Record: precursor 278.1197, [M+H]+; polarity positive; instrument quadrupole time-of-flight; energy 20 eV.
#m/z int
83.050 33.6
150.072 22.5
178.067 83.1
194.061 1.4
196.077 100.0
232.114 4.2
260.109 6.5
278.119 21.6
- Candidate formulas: C15H16FNO3 (+3.6 ppm), C13H18F3NS (+4.4 ppm), C13H13F2N5 (-5.3 ppm); 21 CHNOPSFCl formulas within 10 ppm
- What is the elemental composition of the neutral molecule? C15H16FNO3
- Parent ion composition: C15H17FNO3+
- Annotation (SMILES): O=C(O)C1Cc2cc(F)ccc2N(C(=O)C2CCC2)C1
